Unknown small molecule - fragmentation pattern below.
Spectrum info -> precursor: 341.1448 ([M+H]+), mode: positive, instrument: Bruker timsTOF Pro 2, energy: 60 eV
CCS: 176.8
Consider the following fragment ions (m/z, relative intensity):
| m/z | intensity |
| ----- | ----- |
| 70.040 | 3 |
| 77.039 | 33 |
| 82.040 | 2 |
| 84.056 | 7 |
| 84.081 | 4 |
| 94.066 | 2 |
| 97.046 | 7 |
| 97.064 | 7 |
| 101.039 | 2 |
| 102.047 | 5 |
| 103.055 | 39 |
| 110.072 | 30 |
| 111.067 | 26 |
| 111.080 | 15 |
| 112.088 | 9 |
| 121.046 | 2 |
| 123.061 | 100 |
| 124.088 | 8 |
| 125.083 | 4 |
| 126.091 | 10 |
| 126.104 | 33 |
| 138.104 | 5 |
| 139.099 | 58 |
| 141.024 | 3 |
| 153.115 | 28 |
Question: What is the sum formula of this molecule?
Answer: C15H21FN4O2S
Question: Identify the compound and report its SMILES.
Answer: Cn1c(CNS(=O)(=O)Cc2ccc(C)c(F)c2)nnc1C(C)C
Question: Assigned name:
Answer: 1-(3-fluoro-4-methylphenyl)-N-{[4-methyl-5-(propan-2-yl)-4H-1,2,4-triazol-3-yl]methyl}methanesulfonamide
